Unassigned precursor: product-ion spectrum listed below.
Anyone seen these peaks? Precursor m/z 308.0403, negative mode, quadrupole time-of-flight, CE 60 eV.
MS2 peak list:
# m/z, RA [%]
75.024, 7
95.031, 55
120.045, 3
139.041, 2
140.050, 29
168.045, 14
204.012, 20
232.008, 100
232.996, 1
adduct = [M-H]-
formula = C14H12FNO4S
rdbe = 9
smiles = O=S(=O)(Nc1ccc2c(c1)OCCO2)c1ccccc1F
